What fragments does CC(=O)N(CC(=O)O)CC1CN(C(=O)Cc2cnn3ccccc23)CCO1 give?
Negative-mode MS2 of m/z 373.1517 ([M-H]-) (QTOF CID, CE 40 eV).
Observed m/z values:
331.1406, 4.6
215.1034, 5.2
175.0498, 3.6
173.0930, 100.0
157.0405, 23.6
131.0611, 2.2
114.0562, 5.1
102.0343, 5.2
72.0449, 10.5
Ion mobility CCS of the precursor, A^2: 186.1
